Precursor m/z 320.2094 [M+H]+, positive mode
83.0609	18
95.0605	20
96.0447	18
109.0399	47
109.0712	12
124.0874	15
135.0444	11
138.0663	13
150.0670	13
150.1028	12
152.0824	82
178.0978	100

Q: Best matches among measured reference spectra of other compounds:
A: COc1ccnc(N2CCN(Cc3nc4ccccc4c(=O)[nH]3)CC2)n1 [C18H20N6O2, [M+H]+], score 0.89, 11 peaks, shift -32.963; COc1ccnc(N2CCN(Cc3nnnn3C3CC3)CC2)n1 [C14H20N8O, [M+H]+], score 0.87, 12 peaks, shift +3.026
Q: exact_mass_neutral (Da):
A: 319.2008
Q: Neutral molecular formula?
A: C16H25N5O2
Q: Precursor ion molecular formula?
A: C16H26N5O2+
Q: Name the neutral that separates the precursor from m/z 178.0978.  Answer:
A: C7H14N2O
Q: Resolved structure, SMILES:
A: C1CN(CC(=O)NCC2CCC2)CCN1c1nccc(OC)n1
Q: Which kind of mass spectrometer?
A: Bruker timsTOF Pro 2
Q: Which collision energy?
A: 60 eV
